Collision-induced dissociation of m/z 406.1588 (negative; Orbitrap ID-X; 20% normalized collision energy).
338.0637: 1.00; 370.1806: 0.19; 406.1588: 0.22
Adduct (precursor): [M+Cl]-
Neutral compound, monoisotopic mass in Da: 371.1897
What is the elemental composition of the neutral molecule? C22H26FNO3
Proposed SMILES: Cc1cc(C)cc(C(O)CNC(=O)C2(c3ccc(F)cc3)CCOCC2)c1
Name: N-[2-(3,5-dimethylphenyl)-2-hydroxyethyl]-4-(4-fluorophenyl)oxane-4-carboxamide
